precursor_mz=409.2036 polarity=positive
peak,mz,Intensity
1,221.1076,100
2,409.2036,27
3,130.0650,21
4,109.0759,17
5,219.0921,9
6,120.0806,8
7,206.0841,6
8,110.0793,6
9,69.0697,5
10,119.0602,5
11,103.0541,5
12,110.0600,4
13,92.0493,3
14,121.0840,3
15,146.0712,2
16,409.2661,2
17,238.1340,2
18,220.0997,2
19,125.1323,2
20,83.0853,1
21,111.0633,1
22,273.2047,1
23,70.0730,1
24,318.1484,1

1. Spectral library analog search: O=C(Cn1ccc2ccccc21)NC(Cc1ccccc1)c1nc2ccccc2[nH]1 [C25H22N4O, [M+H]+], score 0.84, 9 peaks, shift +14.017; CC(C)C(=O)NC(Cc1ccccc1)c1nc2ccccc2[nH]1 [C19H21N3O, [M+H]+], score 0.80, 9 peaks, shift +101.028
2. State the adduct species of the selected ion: [M+H]+
3. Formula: C26H24N4O
4. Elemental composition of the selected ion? C26H25N4O+
5. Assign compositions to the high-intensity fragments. 221.1076 C15H13N2+, 219.0921 C15H11N2+, 130.0650 C9H8N+
6. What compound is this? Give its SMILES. O=C(CCn1ccc2ccccc21)NC(Cc1ccccc1)c1nc2ccccc2[nH]1
7. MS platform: Orbitrap ID-X
8. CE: merged NCE 20/30/45/60
